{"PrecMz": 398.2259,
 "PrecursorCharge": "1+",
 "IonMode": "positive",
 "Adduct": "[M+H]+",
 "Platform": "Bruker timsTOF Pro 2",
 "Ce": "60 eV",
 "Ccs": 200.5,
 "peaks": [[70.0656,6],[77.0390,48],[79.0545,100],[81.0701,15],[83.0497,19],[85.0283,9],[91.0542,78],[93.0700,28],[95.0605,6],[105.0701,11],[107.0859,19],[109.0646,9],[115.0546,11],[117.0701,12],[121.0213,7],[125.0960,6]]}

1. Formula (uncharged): C20H29F2N3O3
2. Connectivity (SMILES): CC(C)(C)OC1CC(CC(=O)NC2(c3noc(C(F)F)n3)CCC2)C12CCC2
